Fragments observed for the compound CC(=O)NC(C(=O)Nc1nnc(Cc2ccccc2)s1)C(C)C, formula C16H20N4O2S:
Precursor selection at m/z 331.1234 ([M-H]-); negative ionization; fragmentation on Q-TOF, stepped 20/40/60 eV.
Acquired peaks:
S, >30%	140.0812,190.0443 [C9H8N3S-],289.1130 [C14H17N4OS-],331.1239 [C16H19N4O2S-]
M, 5-30%	97.0278,182.0935
W, <5%	72.9864,148.0222,155.0933,172.0550,197.1042
CCS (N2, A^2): 188.0
